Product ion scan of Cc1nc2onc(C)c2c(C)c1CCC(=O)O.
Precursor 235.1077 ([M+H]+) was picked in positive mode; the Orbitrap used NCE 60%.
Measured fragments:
m/z (Th)	I(rel)	ion
161.0709	100.0	C9H9N2O+
120.0807	49.1
175.0866	33.6	C10H11N2O+
133.0759	26.8	C8H9N2+
106.0650	22.3
79.0540	20.7
121.0885	20.7
148.0756	18.9
91.0540	18.1
147.0916	15.0	C9H11N2+
107.0728	11.6
95.0490	11.5
110.0599	9.6
93.0697	9.2
148.0993	9.2	C9H12N2+
42.0338	9.0
